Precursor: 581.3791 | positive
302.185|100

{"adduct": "[2M+Na]+", "formula": "C15H25N3O2", "smiles": "C1CN(C(=O)NCc2cc(CC)no2)CCCC1(C)C", "instrument": "Bruker timsTOF Pro 2", "collision_energy": "20/40/60 eV combined", "ccs": "244.8"}
